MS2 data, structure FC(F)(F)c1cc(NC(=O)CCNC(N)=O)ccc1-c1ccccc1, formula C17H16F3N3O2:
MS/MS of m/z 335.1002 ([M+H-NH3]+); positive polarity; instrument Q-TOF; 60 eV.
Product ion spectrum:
mass_to_charge <- c(70.0281, 152.0628, 159.0616, 167.0733, 169.0890, 188.0439, 189.0508, 198.0711, 201.0506, 209.0571, 216.0616, 236.0670)
h <- c(141, 497, 212, 327, 394, 328, 761, 230, 1000, 579, 129, 265)
ion <- c("C3H4NO+", NA, NA, "C12H9N+", "C12H11N+", NA, NA, "C13H9FN+", "C13H7F2+", NA, "C13H8F2N+", "C13H9F3N+")
CCS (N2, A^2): 180.6
